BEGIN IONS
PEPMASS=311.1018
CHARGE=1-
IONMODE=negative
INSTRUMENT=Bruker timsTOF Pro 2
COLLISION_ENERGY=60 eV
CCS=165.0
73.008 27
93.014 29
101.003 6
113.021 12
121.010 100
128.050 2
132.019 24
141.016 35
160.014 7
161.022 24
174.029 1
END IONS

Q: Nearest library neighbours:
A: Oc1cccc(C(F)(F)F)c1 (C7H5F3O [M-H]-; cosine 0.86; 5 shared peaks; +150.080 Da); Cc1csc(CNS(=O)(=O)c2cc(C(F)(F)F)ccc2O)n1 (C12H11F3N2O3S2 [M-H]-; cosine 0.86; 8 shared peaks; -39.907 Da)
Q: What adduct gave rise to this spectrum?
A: [M-H]-
Q: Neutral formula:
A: C15H15F3N2O2
Q: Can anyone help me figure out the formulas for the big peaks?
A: 161.022 C7H4F3O-; 160.014 C7H3F3O-; 141.016 C7H3F2O-; 132.019 C6H3F3-
Q: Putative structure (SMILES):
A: C(F)(F)(F)c1ccc(OCC=C)c(C(=O)NCC(C)C#N)c1
